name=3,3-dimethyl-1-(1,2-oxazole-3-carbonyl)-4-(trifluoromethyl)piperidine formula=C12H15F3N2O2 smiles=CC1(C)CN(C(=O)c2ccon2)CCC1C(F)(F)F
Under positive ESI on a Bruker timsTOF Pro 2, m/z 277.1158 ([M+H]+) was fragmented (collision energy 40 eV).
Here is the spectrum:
{79.055, 22}
{96.009, 999} C4H2NO2+
{97.046, 50}
{103.036, 27} C5H5F2+
{105.071, 37}
{123.061, 33}
{125.077, 86}
{127.080, 25}
{132.063, 39} C6H8F2N+
{142.103, 153} C8H13FN+
{145.083, 23} C8H11F2+
{152.069, 439} C6H9F3N+
{166.084, 172} C7H11F3N+
{237.104, 77} C12H14FN2O2+
{277.117, 23} C12H16F3N2O2+
CCS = 153.6
